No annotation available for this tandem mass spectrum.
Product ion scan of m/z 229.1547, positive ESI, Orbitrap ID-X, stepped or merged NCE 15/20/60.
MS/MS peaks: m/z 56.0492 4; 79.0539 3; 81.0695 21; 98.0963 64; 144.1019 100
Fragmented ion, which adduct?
[M+H]+
What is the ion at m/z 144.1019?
C7H14NO2+
Which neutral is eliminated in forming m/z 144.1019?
C4H7NO
Which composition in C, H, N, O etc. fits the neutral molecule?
C11H20N2O3
Anyone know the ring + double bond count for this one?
3
Tentative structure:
CC(C)NC(=O)NC1(C(=O)O)CCCCC1
